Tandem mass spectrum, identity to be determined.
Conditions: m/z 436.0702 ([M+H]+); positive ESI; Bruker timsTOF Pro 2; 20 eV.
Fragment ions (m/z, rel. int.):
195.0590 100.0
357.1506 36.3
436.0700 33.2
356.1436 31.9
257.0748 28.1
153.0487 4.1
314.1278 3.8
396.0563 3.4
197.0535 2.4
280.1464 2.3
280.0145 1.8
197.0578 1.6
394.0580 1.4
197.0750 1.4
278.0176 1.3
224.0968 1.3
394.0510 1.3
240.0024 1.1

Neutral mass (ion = [M+H]+): 436.0702 - 1.0073 = 435.0629 Da.
Elemental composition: C19H22BrN3O2S, +3.0 ppm, RDBE 10.
Going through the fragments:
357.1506 C19H23N3O2S+, loss of a bromine radical (Br)
356.1436 C19H22N3O2S+, loss of hydrogen bromide (BrH)
257.0748 C14H13N2OS+, loss of C5H10BrNO
195.0590 C9H11N2OS+, loss of C10H12BrNO
153.0487 C7H9N2S+, loss of C12H14BrNO2
Fragments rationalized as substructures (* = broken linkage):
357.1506 *c1cc2c(cc1C)OC(C)CN2Cc1csc(N(C(C)=O)C2CC2)n1
356.1436 *c1cc2c(cc1C)OC(C)CN2Cc1csc(N(C(C)=O)C2CC2)n1
257.0748 *c1nc(CN2CC(C)Oc3cc(C)c(*)cc32)cs1
195.0590 *Cc1csc(N(C(C)=O)C2CC2)n1
Spectrum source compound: CC(=O)N(c1nc(CN2CC(C)Oc3cc(C)c(Br)cc32)cs1)C1CC1, C19H22BrN3O2S.
